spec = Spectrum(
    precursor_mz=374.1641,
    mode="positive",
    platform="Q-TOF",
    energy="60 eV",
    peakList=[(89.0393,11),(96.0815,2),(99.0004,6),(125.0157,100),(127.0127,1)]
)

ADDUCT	[M+H]+
FORMULA	C20H24ClN3O2
SMILES	O=C(NCC1CCN(Cc2ccccc2Cl)CC1)c1cc(C2CC2)no1
NAME	N-({1-[(2-chlorophenyl)methyl]piperidin-4-yl}methyl)-3-cyclopropyl-1,2-oxazole-5-carboxamide
